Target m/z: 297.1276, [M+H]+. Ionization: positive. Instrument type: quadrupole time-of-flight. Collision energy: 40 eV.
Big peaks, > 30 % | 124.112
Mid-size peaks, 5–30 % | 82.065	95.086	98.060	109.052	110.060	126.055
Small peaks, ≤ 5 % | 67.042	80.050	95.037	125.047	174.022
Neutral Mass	296.1195
Precursor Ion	C14H21N2O3S+
Fragments	124.112 C8H14N+, 110.060 C6H8NO+, 109.052 C6H7NO+, 95.086 C7H11+, 82.065 C5H8N+
Formula	C14H20N2O3S
Rdbe	6
Groups	methoxy, sulfonamide, pyridine, pyrrolidine
Smiles	COc1cncc(S(=O)(=O)N2CC3CCCCC3C2)c1
